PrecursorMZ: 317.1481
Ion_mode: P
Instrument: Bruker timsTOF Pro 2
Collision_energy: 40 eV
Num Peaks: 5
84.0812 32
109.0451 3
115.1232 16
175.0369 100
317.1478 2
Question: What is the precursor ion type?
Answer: [M+H]+
Question: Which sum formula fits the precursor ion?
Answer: C15H20F3N2O2+
Question: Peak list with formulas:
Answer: 175.0369 C8H6F3O+, 115.1232 C6H15N2+, 84.0812 C5H10N+
Question: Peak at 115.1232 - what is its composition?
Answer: C6H15N2+
Question: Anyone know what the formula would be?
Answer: C15H19F3N2O2
Question: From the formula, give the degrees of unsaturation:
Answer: 6
Question: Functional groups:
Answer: amide, secondary amine, benzene ring, pyrrolidine, trifluoromethyl
Question: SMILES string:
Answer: CNCC1CCN(C(=O)Cc2ccc(OC(F)(F)F)cc2)C1
Question: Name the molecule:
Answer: 1-{3-[(methylamino)methyl]pyrrolidin-1-yl}-2-[4-(trifluoromethoxy)phenyl]ethan-1-one
